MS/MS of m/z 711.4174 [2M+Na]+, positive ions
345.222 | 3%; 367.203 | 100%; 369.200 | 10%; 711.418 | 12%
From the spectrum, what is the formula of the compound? C17H32N2O3S
Fragment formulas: 367.203 C17H32N2NaO3S+
Which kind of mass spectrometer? Bruker timsTOF Pro 2
CE: 20 eV
Collision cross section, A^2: 266.9
